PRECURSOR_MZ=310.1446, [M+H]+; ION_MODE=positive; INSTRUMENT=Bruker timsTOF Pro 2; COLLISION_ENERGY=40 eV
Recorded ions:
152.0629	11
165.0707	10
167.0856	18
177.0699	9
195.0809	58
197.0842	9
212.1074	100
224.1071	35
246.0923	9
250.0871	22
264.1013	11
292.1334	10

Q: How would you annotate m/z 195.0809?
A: C14H11O+
Q: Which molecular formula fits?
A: C19H19NO3
Q: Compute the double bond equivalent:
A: 11
Q: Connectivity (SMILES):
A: O=C(Nc1cccc(-c2ccc3c(c2)CCO3)c1)C1CCOC1
